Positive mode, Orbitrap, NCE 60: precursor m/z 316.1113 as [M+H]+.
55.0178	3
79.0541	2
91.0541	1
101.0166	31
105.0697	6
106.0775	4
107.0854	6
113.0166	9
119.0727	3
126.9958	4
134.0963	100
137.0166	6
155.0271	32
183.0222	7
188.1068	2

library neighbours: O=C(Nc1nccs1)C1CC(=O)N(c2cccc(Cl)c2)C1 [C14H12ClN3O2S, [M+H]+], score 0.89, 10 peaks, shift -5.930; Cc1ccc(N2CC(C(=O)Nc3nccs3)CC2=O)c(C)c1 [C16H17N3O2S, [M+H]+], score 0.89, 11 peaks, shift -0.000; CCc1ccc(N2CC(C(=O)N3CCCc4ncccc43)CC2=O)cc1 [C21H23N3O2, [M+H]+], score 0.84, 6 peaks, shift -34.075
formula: C16H17N3O2S
rdbe: 10
groups: amide; lactam; benzene ring; thiazole
smiles: Cc1cc(C)cc(N2CC(C(=O)Nc3nccs3)CC2=O)c1
name: 1-(3,5-dimethylphenyl)-5-oxo-N-(1,3-thiazol-2-yl)pyrrolidine-3-carboxamide
